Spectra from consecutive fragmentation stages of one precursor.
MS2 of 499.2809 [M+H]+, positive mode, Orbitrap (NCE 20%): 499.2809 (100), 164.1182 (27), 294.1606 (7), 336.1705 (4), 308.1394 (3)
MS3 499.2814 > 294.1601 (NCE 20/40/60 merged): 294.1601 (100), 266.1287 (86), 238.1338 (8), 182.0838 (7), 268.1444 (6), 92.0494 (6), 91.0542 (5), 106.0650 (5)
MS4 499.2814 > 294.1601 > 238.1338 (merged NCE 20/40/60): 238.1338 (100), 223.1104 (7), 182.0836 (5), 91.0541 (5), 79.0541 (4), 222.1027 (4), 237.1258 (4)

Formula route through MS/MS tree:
C29H35N6O2+ -(C11H15N3O)-> C18H20N3O+ -(C3H4O)-> C15H16N3+
Which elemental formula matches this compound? C29H34N6O2. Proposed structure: CCOc1nc2c(c(C)nn2-c2cccc(C)c2)c(C)c1CCC(=O)N1CCN(c2ccccn2)CC1.
